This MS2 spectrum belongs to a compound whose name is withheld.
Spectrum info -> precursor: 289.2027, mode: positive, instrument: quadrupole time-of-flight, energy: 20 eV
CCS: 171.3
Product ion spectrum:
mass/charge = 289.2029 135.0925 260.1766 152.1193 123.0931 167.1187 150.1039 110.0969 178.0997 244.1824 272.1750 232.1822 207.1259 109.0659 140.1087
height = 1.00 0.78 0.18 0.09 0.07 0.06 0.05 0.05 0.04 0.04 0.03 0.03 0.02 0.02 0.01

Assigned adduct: [M+H]+. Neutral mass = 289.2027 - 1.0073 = 288.1954 Da.
Accurate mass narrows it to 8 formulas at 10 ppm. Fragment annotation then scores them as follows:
C16H24N4O +1.4 ppm, 100%
C14H29N2O2P -4.3 ppm, 45%
C9H21FN10 +6.8 ppm, 92%
Discriminating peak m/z 178.0997: C16H24N4O explains as C9H12N3O+; C9H21FN10 has no candidate.
C16H24N4O accounts for the largest share of fragment intensity and is selected (+1.4 ppm, RDBE 7).
Key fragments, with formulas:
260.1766 C15H22N3O+, loss of CH3N
244.1824 C15H22N3+, loss of formamide (or NH3 + CO) (CH3NO)
178.0997 C9H12N3O+, loss of C7H13N
167.1187 C9H15N2O+, loss of C7H10N2
152.1193 C8H14N3+, loss of C8H11NO
150.1039 C8H12N3+, loss of C8H13NO
135.0925 C8H11N2+, loss of C8H14N2O
123.0931 C7H11N2+, loss of C9H14N2O
110.0969 C7H12N+, loss of C9H13N3O
Which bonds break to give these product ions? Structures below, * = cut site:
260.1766 *C(C(=O)NCc1cc(C2CC2)nn1C)C1(*)CCCC1
178.0997 *C(=O)NCc1cc(C2CC2)nn1C
167.1187 *CNC(=O)C1NCC12CCCC2
152.1193 *NCc1cc(C2CC2)nn1C
On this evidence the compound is N-[(3-cyclopropyl-1-methyl-1H-pyrazol-5-yl)methyl]-2-azaspiro[3.4]octane-1-carboxamide (C16H24N4O), SMILES C1CC1c1cc(CNC(=O)C2NCC23CCCC3)n(C)n1.
